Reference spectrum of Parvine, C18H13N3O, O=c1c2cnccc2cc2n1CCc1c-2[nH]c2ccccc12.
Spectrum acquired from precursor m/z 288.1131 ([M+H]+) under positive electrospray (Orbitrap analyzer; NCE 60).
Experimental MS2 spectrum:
abundant, 30-100%	273.0899	288.1134
less abundant, 5-30%	106.0285	117.0444	145.0394	262.0975	272.0827	286.0978	287.1058
low abundance, 0-5%	244.0875	245.0956	271.0867
